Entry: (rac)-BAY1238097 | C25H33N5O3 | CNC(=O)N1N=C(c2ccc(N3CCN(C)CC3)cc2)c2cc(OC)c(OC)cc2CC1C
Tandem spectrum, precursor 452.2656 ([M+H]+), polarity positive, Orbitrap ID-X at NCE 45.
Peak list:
* 58.0650 Th, 100 C3H8N+
* 70.0649 Th, 38 C4H8N+
* 176.0708 Th, 26 C10H10NO2+
* 176.1310 Th, 20 C11H16N2+
* 177.0785 Th, 91
* 177.0920 Th, 25 C11H13O2+
* 178.0863 Th, 22
* 204.1021 Th, 67 C12H14NO2+
* 336.1350 Th, 22 C19H18N3O3+
* 352.2029 Th, 41 C21H26N3O2+
* 364.1667 Th, 55 C21H22N3O3+
* 395.2458 Th, 54 C23H31N4O2+
